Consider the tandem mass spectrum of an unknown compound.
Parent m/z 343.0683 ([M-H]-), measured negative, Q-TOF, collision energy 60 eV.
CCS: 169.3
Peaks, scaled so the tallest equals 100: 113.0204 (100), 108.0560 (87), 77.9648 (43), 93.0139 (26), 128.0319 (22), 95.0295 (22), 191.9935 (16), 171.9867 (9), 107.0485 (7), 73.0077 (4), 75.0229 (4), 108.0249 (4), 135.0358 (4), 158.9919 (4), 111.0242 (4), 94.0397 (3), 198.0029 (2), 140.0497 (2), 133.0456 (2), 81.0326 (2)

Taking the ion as [M-H]-, the neutral mass is 343.0683 + 1.0073 = 344.0756 Da.
My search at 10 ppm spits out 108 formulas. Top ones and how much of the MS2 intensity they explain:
C13H14F2N4O3S +0.3 ppm, 100%
C14H18FN2O3PS -1.2 ppm, 100%
C10H15F3N4O4S -3.0 ppm, 99%
C10H21ClN4O3S2 +3.5 ppm, 93%
Fragment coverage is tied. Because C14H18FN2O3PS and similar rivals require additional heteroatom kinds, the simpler C13H14F2N4O3S is chosen (+0.3 ppm; RDBE 8).
Product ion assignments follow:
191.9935 C6H4F2NO2S-, loss of C7H9N3O
113.0204 C6H3F2-, loss of C7H10N4O3S
108.0560 C5H6N3-, loss of C8H7F2NO3S
95.0295 C6H4F-, loss of C7H9FN4O3S
93.0139 C6H2F-, loss of C7H11FN4O3S
77.9648 NO2S-, loss of C13H13F2N3O
73.0077 C6H-, loss of C7H12F2N4O3S
Possible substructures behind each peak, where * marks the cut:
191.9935 *NS(=O)(=O)c1cccc(F)c1F
113.0204 *c1cccc(F)c1F
108.0560 *CCC(*)c1ncn[nH]1
77.9648 *NS(*)(=O)=O
Identified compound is 2,3-difluoro-N-{[(2R,5S)-5-(1H-1,2,4-triazol-5-yl)oxolan-2-yl]methyl}benzene-1-sulfonamide; C13H14F2N4O3S; O=S(=O)(NCC1CCC(c2ncn[nH]2)O1)c1cccc(F)c1F
